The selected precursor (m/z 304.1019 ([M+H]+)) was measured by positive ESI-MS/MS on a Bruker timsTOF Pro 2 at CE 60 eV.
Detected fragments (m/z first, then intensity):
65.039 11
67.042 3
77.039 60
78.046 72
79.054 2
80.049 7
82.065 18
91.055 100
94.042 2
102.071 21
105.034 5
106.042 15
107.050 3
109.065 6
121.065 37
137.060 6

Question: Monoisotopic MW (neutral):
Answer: 303.0941
Question: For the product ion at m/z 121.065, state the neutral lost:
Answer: C5H10FNO3S
Question: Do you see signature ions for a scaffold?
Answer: 77.039 = phenyl
Question: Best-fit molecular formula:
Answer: C13H18FNO4S
Question: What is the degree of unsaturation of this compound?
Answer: 5
Question: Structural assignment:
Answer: COc1ccc(S(=O)(=O)N2CC(F)CC2CO)c(C)c1
